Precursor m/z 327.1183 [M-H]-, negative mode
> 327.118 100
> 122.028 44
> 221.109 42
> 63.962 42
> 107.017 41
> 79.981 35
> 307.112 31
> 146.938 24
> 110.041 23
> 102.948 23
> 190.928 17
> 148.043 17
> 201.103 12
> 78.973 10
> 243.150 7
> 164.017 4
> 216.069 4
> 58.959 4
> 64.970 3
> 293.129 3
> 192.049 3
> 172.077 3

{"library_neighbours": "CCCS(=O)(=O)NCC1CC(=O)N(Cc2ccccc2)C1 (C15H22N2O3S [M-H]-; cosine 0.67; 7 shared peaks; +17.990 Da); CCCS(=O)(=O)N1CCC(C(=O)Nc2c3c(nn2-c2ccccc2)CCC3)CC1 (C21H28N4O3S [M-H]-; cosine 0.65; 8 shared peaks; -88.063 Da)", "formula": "C15H21FN2O3S", "smiles": "CCCS(=O)(=O)N1CCC(C(=O)Nc2ccccc2F)CC1", "instrument": "Orbitrap ID-X", "collision_energy": "NCE 20/30/60 merged"}
